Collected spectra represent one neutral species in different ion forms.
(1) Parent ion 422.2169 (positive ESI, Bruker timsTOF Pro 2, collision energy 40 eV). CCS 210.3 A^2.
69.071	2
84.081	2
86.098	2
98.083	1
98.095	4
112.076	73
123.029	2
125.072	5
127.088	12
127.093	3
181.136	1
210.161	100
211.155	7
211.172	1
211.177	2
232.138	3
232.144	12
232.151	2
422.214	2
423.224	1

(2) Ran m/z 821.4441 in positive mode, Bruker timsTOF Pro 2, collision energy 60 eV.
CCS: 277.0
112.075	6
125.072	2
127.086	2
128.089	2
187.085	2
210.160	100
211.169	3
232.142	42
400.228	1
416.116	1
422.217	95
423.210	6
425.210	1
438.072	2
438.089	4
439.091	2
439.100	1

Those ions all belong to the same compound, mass 399.2277 from 422.2169 as [M+Na]+, 399.2274 from 821.4441 as [2M+Na]+.
Q: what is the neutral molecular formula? C21H29N5O3. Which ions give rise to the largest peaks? from the [2M+Na]+ precursor, 422.217 C21H29N5NaO3+, 232.142 C11H19N3NaO+, 210.160 C11H20N3O+, 112.075 C6H10NO+. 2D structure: COc1cc(-c2noc(CN3CCN(C(=O)N4CCCCC4)CC3)n2)ccc1C.
